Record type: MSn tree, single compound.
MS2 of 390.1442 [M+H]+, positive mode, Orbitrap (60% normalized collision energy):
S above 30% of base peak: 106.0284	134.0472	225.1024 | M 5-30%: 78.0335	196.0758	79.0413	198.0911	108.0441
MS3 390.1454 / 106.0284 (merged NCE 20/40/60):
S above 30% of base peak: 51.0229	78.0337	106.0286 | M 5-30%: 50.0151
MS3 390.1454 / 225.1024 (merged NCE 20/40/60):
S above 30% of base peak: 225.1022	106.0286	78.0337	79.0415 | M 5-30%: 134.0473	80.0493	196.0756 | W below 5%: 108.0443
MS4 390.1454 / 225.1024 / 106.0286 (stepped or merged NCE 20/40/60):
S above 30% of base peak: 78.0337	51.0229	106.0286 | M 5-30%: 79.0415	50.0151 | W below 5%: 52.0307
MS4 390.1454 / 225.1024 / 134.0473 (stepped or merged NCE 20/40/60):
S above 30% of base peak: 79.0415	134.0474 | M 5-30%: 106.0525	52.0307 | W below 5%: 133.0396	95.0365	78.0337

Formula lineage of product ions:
C22H20N3O4+, minus C16H16N2O3 gives C6H4NO+
C22H20N3O4+, minus C8H7NO3 gives C14H13N2O+, minus C8H9N gives C6H4NO+
C22H20N3O4+, minus C8H7NO3 gives C14H13N2O+, minus C7H7 gives C7H6N2O+
Composition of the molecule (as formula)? C22H19N3O4
Suggested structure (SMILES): O=C(NC(Cc1ccccc1)C(=O)Nc1ccc2c(c1)OCO2)c1cccnc1
